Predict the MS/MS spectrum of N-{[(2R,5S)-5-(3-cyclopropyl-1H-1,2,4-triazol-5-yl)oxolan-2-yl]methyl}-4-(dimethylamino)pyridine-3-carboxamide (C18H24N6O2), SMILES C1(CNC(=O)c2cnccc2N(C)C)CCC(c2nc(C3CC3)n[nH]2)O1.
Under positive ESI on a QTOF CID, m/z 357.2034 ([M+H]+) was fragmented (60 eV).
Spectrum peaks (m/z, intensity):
149.0715,100 = C8H9N2O+|121.0768,84 = C7H9N2+|94.0655,35|92.0496,16 = C6H6N+|78.0339,15 = C5H4N+|119.0607,10 = C7H7N2+|106.0529,8 = C6H6N2+|105.0449,5 = C6H5N2+
